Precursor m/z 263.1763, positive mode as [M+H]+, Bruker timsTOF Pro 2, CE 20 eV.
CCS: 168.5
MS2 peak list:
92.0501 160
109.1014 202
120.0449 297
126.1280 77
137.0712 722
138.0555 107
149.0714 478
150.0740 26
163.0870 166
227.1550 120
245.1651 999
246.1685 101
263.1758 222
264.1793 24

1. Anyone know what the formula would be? C15H22N2O2
2. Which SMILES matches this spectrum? Cc1cccc(C(=O)NCC(O)C2CCCCC2)n1
